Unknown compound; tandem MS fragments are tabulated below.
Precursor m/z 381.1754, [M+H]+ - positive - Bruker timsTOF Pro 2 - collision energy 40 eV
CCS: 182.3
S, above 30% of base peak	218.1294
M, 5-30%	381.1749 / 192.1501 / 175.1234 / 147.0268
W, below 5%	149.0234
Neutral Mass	380.1671
Precursor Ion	C21H25N4OS+
Fragments	218.1294 C12H16N3O+, 192.1501 C11H18N3+, 147.0268 C9H7S+
Formula	C21H24N4OS
Rdbe	12
Groups	aniline nitrogen; urea; benzene ring; pyridine; piperidine; thiophene
Smiles	O=C(NCc1cc2ccccc2s1)NCC1CCN(c2ccncc2)CC1
